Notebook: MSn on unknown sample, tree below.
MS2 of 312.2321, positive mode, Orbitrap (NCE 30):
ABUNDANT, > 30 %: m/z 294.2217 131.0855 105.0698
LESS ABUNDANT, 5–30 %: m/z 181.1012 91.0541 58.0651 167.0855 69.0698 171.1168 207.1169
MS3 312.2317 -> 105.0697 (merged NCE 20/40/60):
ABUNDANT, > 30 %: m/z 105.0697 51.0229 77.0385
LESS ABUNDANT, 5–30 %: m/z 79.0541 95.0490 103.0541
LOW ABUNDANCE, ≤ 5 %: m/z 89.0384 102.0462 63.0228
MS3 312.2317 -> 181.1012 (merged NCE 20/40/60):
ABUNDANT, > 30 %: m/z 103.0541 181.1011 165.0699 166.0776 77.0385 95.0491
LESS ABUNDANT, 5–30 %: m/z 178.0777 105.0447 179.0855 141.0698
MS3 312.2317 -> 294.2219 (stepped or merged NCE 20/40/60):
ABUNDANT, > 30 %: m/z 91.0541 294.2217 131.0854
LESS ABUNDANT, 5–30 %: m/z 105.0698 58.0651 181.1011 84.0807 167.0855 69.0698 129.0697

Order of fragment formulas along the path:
C21H30NO+ -(C13H21NO)-> C8H9+
C21H30NO+ -(C7H17NO)-> C14H13+
C21H30NO+ -(H2O)-> C21H28N+
Adduct	[M+H]+
Formula	C21H29NO
Smiles	CN(C)CCCC(C)(O)C(Cc1ccccc1)c1ccccc1
